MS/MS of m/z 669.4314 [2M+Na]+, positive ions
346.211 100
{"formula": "C17H29N3O3", "fragments": "346.211 C17H29N3NaO3+", "instrument": "Bruker timsTOF Pro 2", "collision_energy": "40 eV", "ccs": "253.4"}
